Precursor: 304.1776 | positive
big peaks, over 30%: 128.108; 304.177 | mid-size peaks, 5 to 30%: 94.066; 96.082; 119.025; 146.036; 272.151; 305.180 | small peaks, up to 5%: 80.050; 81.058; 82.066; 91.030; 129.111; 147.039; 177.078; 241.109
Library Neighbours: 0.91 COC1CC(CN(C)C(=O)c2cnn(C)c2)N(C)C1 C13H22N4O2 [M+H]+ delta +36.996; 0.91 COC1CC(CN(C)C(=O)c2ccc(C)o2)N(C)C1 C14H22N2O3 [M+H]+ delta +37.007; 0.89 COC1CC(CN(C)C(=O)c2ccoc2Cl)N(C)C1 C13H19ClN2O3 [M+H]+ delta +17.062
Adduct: [M+H]+
Neutral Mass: 303.1695
Formula: C15H21N5O2
Name: N-{[(2S,4S)-4-methoxy-1-methylpyrrolidin-2-yl]methyl}-N-methyl-[1,2,4]triazolo[4,3-a]pyridine-6-carboxamide
Smiles: COC1CC(CN(C)C(=O)c2ccc3nncn3c2)N(C)C1
Instrument: Bruker timsTOF Pro 2
Collision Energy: 20/40/60 eV combined
Ccs: 174.5
